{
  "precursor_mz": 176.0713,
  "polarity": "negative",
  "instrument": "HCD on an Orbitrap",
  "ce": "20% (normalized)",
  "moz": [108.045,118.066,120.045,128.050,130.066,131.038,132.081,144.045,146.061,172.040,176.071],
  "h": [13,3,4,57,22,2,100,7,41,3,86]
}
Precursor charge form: [M-H]-. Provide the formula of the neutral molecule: C10H11NO2. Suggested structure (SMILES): O=C(O)c1ccnc2c1CCCC2.
